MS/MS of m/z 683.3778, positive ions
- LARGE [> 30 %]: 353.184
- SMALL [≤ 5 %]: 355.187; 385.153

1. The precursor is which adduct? [2M+Na]+
2. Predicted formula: C19H26N2O3
3. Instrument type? Bruker timsTOF Pro 2
4. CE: 40 eV
5. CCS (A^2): 263.7
